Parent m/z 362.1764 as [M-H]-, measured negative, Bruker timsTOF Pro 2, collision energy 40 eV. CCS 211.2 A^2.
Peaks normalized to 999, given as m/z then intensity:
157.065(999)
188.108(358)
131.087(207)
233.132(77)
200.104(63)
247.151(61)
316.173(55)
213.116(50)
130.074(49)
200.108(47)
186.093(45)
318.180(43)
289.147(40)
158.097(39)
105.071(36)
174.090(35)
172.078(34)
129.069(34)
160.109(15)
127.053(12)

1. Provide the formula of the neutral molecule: C23H25NO3
2. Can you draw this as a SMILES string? Cc1ccccc1C1CC1C(=O)N1CCC(C(=O)O)(c2ccccc2)CC1
3. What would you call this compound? 1-[2-(2-methylphenyl)cyclopropanecarbonyl]-4-phenylpiperidine-4-carboxylic acid
